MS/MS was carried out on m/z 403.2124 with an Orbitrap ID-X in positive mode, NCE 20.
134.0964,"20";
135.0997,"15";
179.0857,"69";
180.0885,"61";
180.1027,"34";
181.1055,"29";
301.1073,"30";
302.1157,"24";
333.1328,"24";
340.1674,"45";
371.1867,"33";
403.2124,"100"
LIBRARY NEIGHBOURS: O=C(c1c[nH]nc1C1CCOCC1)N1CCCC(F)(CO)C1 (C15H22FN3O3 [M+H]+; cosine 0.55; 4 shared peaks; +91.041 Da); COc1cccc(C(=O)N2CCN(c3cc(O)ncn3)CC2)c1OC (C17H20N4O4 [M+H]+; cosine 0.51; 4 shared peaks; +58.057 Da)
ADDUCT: [M+H]+
CANDIDATE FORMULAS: C17H36Cl2N2O4 (-0.2 ppm), C21H30ClF3N2 (+0.4 ppm), C23H30O6 (+2.2 ppm), C17H23FN10O (+2.7 ppm), C21H32F2O3S (+2.7 ppm); 47 CHNOPSFCl formulas within 5 ppm
FORMULA: C23H30O6
FRAGMENTS: 371.1867 C22H27O5+; 340.1674 C21H24O4+; 333.1328 C18H21O6+; 302.1157 C17H18O5+; 301.1073 C17H17O5+
NEUTRAL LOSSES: CH4O (methanol) to 371.1867
CLASS: Tannins / Hydrolyzable tannins
SMILES: COc1cc2c(c(O)c1OC)-c1c(cc(OC)c(OC)c1OC)CC(C)C(C)C2
NAME: Schisanhenol
MAIN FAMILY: Schisandraceae
